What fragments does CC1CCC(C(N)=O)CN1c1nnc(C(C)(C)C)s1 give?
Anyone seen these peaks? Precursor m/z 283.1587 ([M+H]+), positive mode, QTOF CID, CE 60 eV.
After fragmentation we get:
strong (>30%): 170.075 [C7H12N3S+] 141.048 [C6H9N2S+] 84.986 [C2HN2S+] 81.070 [C6H9+] 79.054 [C6H7+] 77.039 [C6H5+]
medium (5-30%): 184.055 159.059 127.991 114.012 [C3H4N3S+] 113.018 108.068 [C6H8N2+] 102.996 101.017 93.057 [C6H7N+] 84.081 [C5H10N+] 83.073 [C5H9N+] 82.065 [C5H8N+] 80.050 [C5H6N+] 71.990
